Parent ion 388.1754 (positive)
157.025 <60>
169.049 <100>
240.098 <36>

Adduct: [M+Na]+
Formula: C20H23N5O2
Precursor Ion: C20H23N5NaO2+
Smiles: O=C(COc1ccccc1CNCc1nnc2ccccn12)N1CCCC1
Instrument: Bruker timsTOF Pro 2
Collision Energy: 40 eV
Ccs: 191.8
